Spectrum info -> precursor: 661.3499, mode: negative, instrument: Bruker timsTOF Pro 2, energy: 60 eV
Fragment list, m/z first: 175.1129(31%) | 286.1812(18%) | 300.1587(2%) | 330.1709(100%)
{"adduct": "[2M-H]-", "precursor_ion": "C38H49N2O8-", "formula": "C19H25NO4", "smiles": "COc1cccc(C2(C(=O)N3CCC(C)(C(=O)O)C3)CCCC2)c1", "name": "1-[1-(3-methoxyphenyl)cyclopentanecarbonyl]-3-methylpyrrolidine-3-carboxylic acid"}
